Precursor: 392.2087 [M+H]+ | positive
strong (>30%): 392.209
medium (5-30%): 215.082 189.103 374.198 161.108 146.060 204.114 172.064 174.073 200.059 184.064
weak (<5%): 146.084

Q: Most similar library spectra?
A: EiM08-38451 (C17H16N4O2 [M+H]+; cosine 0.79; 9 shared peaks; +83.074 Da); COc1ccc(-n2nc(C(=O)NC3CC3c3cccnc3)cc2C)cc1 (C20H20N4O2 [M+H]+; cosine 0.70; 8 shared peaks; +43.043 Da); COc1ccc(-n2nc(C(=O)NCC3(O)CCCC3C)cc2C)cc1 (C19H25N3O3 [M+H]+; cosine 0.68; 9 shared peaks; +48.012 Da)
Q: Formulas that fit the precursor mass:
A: C22H25N5O2 (+1.5 ppm), C16H32F3NO4S (+2.6 ppm), C15H30FN7S2 (+6.7 ppm); 64 CHNOPSFCl formulas within 10 ppm
Q: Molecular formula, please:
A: C22H25N5O2
Q: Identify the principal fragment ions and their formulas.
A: 374.198 C22H24N5O+, 215.082 C12H11N2O2+, 204.114 C11H14N3O+, 189.103 C11H13N2O+, 184.064 C9H6N5+, 161.108 C10H13N2+, 146.084 C9H10N2+
Q: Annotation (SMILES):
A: N(C(=O)c1cc(C)n(-c2ccc(OC)cc2)n1)c1ccc(N2CCCCC2)cn1
Q: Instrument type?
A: Bruker timsTOF Pro 2
Q: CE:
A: stepped 20/40/60 eV
Q: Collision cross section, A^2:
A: 202.8
